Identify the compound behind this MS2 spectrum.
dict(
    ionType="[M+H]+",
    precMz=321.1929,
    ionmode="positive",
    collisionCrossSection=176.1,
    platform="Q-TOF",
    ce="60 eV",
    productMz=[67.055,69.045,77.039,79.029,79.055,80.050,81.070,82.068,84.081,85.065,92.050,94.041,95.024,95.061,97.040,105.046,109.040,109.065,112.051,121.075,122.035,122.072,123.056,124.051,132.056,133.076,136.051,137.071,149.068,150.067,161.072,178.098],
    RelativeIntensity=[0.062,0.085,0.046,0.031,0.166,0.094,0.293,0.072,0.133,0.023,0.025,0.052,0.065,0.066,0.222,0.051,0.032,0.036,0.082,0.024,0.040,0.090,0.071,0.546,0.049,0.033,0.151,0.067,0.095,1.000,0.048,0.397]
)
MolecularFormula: C16H24N4O3
Write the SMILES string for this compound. C1CCCC1(O)CC(=O)NC1CCCN(c2ncc[nH]c2=O)C1
Structure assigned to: 2-(1-hydroxycyclopentyl)-N-[1-(3-oxo-3,4-dihydropyrazin-2-yl)piperidin-3-yl]acetamide
